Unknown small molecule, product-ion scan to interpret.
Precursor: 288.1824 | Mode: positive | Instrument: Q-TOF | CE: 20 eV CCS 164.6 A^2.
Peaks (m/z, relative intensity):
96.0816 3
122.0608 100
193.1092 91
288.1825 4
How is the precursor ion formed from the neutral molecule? [M+H]+
From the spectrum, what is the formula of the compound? C15H21N5O
SMILES: Cc1nc(C2CCCCN2C(=O)c2c(C)ccn2C)n[nH]1
